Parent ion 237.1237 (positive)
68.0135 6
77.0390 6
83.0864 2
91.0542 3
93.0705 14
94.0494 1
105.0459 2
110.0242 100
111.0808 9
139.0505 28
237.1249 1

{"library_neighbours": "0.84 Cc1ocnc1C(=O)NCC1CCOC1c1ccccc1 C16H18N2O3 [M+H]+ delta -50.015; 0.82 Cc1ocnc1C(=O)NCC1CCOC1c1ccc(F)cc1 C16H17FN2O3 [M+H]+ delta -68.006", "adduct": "[M+H-H2O]+", "neutral_mass": "254.1267", "candidate_formulas": "C12H18N2O4 (+1.3 ppm), C10H20F2N2OS (+2.2 ppm), C13H19FN2S (+6.7 ppm), C11H21F2O2P (+8.9 ppm), C12H18F4O (-9.4 ppm); 15 CHNOPSFCl formulas within 10 ppm", "formula": "C12H18N2O4", "precursor_ion": "C12H17N2O3+", "fragments": "139.0505 C6H7N2O2+; 111.0808 C7H11O+; 110.0242 C5H4NO2+; 93.0705 C7H9+; 91.0542 C7H7+; 77.0390 C6H5+; 68.0135 C3H2NO+", "smiles": "Cc1ocnc1C(=O)NCC(CC(C)C)C(=O)O", "instrument": "Bruker timsTOF Pro 2", "collision_energy": "stepped 20/40/60 eV", "ccs": "157.6"}
